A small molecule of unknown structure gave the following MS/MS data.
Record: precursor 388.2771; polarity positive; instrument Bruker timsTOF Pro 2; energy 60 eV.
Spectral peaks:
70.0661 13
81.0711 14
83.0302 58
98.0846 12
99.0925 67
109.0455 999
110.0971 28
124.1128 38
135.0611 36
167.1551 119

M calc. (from [M+H]+): 388.2771 - 1.0073 = 387.2698 Da
20 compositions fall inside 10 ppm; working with C23H34FN3O (+3.2 ppm; RDBE 8).
Observed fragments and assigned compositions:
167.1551 C10H19N2+, loss of C13H16FNO
135.0611 C9H8F+, loss of C14H27N3O
124.1128 C8H14N+, loss of C15H21FN2O
109.0455 C7H6F+, loss of C16H29N3O; fluorobenzyl
99.0925 C5H11N2+, loss of C18H24FNO
Substructures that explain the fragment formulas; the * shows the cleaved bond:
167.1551 *CN1CCN(C2CCCC2)CC1
109.0455 *C(*)c1ccc(F)cc1
99.0925 *CN1CCN(*)CC1
Formula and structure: C23H34FN3O; O=C(CN1CCN(C2CCCC2)CC1)NC(c1ccc(F)cc1)C1CCCC1
